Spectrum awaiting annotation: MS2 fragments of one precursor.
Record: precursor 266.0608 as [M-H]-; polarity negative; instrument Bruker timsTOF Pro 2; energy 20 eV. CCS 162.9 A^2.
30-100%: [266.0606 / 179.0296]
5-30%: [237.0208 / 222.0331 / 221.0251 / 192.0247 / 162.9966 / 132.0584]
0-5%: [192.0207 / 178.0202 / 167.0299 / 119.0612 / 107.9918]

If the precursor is [M-H]-, then M = 266.0608 + 1.0073 = 267.0681 Da.
Against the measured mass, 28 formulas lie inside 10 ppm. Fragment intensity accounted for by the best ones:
C9H7F2N7O +0.2 ppm, 88%
C11H13N3O3S +1.2 ppm, 97%
C8H11F2N3O5 +5.2 ppm, 97%
C13H14ClNO3 +6.9 ppm, 93%
C12H14NO4P +7.6 ppm, 93%
While C11H13N3O3S and C8H11F2N3O5 explain an equal share of the peaks, the assignment goes to C11H13N3O3S (+1.2 ppm, RDBE 7).
Top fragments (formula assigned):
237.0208 C9H7N3O3S-, loss of C2H5
222.0331 C9H8N3O2S-, loss of C2H4O
192.0247 C8H6N3OS-, loss of C3H6O2
179.0296 C8H7N2OS-, loss of C3H5NO2
162.9966 C7H3N2OS-, loss of C4H9NO2
Observed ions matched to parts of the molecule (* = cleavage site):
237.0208 *ONC(=O)c1sc2ncn(C)c(=O)c2c1C
222.0331 *NC(=O)c1sc2ncn(C)c(=O)c2c1C
179.0296 *c1sc2ncn(C)c(=O)c2c1C
Best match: CCONC(=O)c1sc2ncn(C)c(=O)c2c1C [C11H13N3O3S]
